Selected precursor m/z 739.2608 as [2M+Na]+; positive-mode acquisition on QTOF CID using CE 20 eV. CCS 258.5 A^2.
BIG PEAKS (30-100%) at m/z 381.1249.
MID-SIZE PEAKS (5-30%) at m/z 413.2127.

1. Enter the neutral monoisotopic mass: 358.1351
2. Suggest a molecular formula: C19H22N2O3S
